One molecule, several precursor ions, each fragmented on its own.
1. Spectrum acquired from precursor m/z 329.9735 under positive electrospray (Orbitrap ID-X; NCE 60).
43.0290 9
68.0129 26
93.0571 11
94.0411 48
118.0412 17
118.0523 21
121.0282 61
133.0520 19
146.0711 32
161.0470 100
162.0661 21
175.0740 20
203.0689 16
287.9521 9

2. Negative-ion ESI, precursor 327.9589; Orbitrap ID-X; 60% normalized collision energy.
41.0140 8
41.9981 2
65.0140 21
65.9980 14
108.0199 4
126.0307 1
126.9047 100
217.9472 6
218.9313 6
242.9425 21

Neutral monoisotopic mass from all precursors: 328.9662 from 329.9735 as [M+H]+, 328.9662 from 327.9589 as [M-H]-.
Q: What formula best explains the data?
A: C10H8IN3O2
Q: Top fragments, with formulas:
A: from the [M-H]- precursor, 218.9313 C6H4IO-, 126.9047 I-, 108.0199 C4H2N3O-, 65.0140 C3HN2-
Q: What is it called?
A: 2-amino-6-(4-iodophenoxy)-4-pyrimidinol
Q: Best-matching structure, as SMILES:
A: c1cc(Oc2cc(=O)[nH]c(N)n2)ccc1I
